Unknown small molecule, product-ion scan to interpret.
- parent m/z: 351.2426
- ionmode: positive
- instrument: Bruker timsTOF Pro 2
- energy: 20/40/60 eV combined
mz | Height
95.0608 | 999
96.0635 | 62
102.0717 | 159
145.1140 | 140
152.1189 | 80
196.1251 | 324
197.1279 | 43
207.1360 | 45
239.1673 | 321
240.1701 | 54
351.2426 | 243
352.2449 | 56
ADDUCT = [M+H]+
FORMULA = C16H27FN8
SMILES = CCCn1nnnc1CN(C)CC1CC(F)CN1Cc1ccnn1C
